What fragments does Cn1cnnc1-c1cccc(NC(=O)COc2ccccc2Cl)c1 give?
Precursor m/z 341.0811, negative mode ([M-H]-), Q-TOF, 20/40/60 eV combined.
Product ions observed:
# <5%
173.082 [C9H9N4-]
# 5-30%
174.068 341.081 [C17H14ClN4O2-]
# >30%
126.996 [C6H4ClO-] 283.076 [C15H12ClN4-]
